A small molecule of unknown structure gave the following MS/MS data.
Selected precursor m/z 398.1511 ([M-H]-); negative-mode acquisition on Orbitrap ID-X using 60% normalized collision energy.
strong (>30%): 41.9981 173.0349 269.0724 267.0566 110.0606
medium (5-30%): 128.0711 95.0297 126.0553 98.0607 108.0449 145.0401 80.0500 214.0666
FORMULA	C21H22FN3O4
SMILES	NC(=O)C1(CNC(=O)c2cccc(NC(=O)c3ccc(F)cc3)c2)CCOCC1
